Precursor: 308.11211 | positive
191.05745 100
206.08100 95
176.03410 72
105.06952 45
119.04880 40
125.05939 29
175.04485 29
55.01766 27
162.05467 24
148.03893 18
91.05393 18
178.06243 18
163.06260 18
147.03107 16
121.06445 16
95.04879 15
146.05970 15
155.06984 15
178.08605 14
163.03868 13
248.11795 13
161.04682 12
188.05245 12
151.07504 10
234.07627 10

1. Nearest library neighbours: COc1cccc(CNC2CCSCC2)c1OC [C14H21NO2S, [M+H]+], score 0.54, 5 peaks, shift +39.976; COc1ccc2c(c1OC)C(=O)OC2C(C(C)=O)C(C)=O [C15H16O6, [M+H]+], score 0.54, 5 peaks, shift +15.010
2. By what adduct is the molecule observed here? [M+H]+
3. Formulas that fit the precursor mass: C7H20F2N5O2PS (+1.6 ppm), C10H17F4NO5 (+1.8 ppm), C15H17NO6 (-2.5 ppm), C11H13F4N5O (-2.6 ppm), C11H19ClFN5S (+4.8 ppm); 16 CHNOPSFCl formulas within 5 ppm
4. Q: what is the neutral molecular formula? C15H17NO6
5. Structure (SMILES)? CCOC(=O)c1cc(-c2c(OC)cc(OC)cc2OC)no1
6. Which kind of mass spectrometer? Orbitrap ID-X
7. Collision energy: 60% (normalized)
